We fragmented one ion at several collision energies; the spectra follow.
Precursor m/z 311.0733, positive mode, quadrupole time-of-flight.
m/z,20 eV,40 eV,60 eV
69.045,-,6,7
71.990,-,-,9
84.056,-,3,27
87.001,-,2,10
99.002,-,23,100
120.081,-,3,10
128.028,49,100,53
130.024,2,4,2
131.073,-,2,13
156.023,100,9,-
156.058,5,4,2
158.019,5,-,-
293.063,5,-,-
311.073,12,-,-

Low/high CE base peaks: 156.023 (C5H6N3OS+) / 99.002 (C3H3N2S+).
- Which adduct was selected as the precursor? [M+H]+
- Identify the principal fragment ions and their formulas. 156.023 C5H6N3OS+; 131.073 C9H9N+; 128.028 C4H6N3S+; 99.002 C3H3N2S+; 84.056 C3H6N3+
- Elemental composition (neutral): C13H15ClN4OS
- In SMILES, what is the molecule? Cc1cc(C)c(NC(=O)CSc2nnc(C)[nH]2)c(Cl)c1
- What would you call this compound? N-(2-chloro-4,6-dimethylphenyl)-2-[(5-methyl-4H-1,2,4-triazol-3-yl)sulfanyl]acetamide
